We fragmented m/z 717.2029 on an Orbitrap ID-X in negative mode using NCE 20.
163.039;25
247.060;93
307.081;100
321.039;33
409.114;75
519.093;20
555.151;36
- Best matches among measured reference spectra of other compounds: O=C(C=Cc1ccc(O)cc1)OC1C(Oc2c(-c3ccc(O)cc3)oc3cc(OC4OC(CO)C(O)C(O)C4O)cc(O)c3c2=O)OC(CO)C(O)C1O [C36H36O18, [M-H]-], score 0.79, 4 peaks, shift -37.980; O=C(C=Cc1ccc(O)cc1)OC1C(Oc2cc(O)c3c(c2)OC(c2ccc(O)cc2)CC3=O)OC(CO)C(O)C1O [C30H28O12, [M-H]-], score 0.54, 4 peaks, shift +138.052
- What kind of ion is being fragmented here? [M-H]-
- Neutral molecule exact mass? 718.2109
- State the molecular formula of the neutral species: C34H38O17
- Fragment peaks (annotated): 555.151 C28H27O12-, 409.114 C19H21O10-, 307.081 C15H15O7-, 247.060 C13H11O5-, 163.039 C9H7O3-
- Hallmark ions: 163.039 = coumarate
- Class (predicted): Organic oxygen compounds / Organooxygen compounds
- Propose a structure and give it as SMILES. COc1cc(-c2c(C)cc(OC3OC(CO)C(O)C(O)C3O)cc2OC2OC(CO)C(O)C(O)C2OC(=O)C=Cc2ccc(O)cc2)oc(=O)c1
- Which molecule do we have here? Aloenin B
- Known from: Aloe vera, Aloe ferox, Aloe castellorum, Aloe africana
